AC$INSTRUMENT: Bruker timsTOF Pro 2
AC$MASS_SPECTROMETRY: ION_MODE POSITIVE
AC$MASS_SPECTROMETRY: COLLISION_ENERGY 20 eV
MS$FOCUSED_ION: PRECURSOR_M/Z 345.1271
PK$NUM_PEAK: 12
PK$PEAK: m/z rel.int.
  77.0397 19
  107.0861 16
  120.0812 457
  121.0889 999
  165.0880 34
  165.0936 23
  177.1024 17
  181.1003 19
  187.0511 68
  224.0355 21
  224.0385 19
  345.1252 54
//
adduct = [M+H]+
formula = C18H20N2O3S
name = N-{4-[(2,4-dimethylphenyl)sulfamoyl]phenyl}cyclopropanecarboxamide
smiles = Cc1ccc(NS(=O)(=O)c2ccc(NC(=O)C3CC3)cc2)c(C)c1
